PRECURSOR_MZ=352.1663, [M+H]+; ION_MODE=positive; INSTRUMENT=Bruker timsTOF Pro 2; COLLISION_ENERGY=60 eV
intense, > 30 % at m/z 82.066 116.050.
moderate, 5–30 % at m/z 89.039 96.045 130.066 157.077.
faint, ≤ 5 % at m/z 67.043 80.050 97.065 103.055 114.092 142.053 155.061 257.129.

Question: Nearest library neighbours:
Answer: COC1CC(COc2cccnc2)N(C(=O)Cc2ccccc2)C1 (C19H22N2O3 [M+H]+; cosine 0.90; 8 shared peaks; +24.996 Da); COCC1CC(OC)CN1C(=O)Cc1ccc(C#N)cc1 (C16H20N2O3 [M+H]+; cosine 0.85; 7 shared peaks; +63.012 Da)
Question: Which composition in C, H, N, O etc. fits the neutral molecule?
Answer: C20H21N3O3
Question: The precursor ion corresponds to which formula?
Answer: C20H22N3O3+
Question: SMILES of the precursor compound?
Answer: COC1CC(COc2cccnc2)N(C(=O)Cc2ccc(C#N)cc2)C1
